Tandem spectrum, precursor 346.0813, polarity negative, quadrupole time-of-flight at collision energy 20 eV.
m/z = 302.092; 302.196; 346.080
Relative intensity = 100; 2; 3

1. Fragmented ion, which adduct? [M-H]-
2. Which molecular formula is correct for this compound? C17H12F3N3O2
3. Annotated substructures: carboxylic acid, benzene ring, pyridine, pyrazole, aryl fluoride
4. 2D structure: Cn1cc(C=Cc2cc(C(=O)O)c3ccc(F)cc3n2)c(C(F)F)n1
